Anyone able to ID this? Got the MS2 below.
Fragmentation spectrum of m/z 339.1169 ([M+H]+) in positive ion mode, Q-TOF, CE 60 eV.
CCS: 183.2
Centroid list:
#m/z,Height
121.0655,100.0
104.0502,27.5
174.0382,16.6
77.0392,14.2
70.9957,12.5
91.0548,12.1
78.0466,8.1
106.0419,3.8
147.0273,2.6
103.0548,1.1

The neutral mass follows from [M+H]+ as 339.1169 - 1.0073 = 338.1096 Da.
Elemental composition C19H18N2O2S (+2.1 ppm, RDBE 12), picked from 80 formulas within 10 ppm.
Fragment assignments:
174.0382 C10H8NS+, loss of C9H11NO2
121.0655 C8H9O+, loss of C11H10N2OS; methoxybenzyl
106.0419 C7H6O+, loss of C12H13N2OS
104.0502 C7H6N+, loss of C12H13NO2S
91.0548 C7H7+, loss of C12H12N2O2S; benzyl/tropylium
78.0466 C6H6+, loss of C13H13N2O2S
77.0392 C6H5+, loss of C13H14N2O2S; phenyl
Annotation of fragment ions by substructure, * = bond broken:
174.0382 *Cc1csc(-c2ccccc2)n1
121.0655 *Cc1ccc(OC)cc1
106.0419 *c1ccc(OC)cc1
91.0548 *Cc1ccc(*)cc1
Class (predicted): Benzenoids > Benzene and substituted derivatives
This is 2-(4-methoxyphenyl)-N-[(2-phenyl-1,3-thiazol-4-yl)methyl]acetamide (C19H18N2O2S): COc1ccc(CC(=O)NCc2csc(-c3ccccc3)n2)cc1
